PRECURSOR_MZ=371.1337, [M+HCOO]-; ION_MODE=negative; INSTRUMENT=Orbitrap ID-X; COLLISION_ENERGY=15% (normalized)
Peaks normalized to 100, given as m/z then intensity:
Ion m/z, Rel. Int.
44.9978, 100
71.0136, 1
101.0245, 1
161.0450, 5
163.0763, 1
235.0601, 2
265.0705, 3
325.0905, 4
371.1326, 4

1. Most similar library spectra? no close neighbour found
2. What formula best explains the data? C16H22O7
3. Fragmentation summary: 265.0705 C13H13O6-; 161.0450 C6H9O5-; 44.9978 CHO2-
4. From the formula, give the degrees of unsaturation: 6
5. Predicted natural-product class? Shikimates and Phenylpropanoids; Phenylpropanoids (C6-C3)
6. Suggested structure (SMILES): C=CCc1ccc(OC2OC(CO)C(O)C(O)C2O)c(OC)c1
7. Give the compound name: Eugenyl glucoside
8. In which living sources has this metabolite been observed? Sedum sarmentosum, Salvia officinalis and others
